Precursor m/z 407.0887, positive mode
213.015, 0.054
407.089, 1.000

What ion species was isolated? [M+Na]+. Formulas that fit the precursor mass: C16H26ClFO3S2 (-0.3 ppm), C24H16O5 (-0.8 ppm), C17H21FN2O3S2 (+4.5 ppm); 87 CHNOPSFCl formulas within 5 ppm. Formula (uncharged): C24H16O5. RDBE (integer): 17. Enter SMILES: O=C(OC(C(=O)c1ccccc1)c1ccccc1)c1cc2ccccc2oc1=O. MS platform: Orbitrap ID-X. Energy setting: 20% (normalized).
